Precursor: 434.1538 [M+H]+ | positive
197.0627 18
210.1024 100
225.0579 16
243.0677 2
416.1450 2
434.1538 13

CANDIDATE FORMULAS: C24H23N3O3S (+1.2 ppm), C14H21F2N9O3S (+2.1 ppm), C12H23F3N7O5P (+3.4 ppm); 99 CHNOPSFCl formulas within 5 ppm
FORMULA: C24H23N3O3S
SMILES: Cc1ccc(S(=O)(=O)CCCC(=O)Nc2ccccc2-c2nc3ccccc3[nH]2)cc1
INSTRUMENT: Orbitrap ID-X
COLLISION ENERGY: 30% (normalized)
